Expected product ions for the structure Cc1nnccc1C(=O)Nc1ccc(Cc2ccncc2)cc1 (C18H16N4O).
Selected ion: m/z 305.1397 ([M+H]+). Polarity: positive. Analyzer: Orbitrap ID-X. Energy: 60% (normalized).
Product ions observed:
94.0522|100,211.0865|96,95.0601|62,93.0444|56,169.0885|37,65.0383|36,183.0916|32,121.0393|31
